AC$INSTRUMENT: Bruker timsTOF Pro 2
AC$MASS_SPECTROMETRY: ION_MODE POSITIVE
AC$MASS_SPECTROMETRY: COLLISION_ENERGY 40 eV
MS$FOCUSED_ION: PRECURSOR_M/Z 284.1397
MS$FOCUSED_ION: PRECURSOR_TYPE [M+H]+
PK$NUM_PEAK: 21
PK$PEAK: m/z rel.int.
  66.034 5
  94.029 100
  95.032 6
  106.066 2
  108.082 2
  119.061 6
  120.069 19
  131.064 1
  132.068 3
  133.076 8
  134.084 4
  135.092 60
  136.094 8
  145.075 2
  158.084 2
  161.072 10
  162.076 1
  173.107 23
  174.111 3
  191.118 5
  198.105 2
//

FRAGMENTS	173.107 C11H13N2+, 135.092 C8H11N2+, 94.029 C5H4NO+
FORMULA	C16H17N3O2
GROUPS	amide, lactam, benzene ring
NAME	1,3-dimethyl-5-(1H-pyrrole-2-carbonyl)-2,3,4,5-tetrahydro-1H-1,5-benzodiazepin-2-one
SMILES	c1ccc2c(c1)N(C(=O)c1ccc[nH]1)CC(C)C(=O)N2C
